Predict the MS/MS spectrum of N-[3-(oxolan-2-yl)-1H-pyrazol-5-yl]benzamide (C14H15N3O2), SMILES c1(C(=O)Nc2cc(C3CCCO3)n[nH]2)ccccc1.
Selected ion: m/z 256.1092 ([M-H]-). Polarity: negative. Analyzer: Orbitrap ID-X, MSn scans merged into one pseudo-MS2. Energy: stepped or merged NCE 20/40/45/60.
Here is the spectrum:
+++ over 30%: m/z 148.052 256.108 178.062
++ 5 to 30%: m/z 226.099 122.036 41.998
+ up to 5%: m/z 66.035
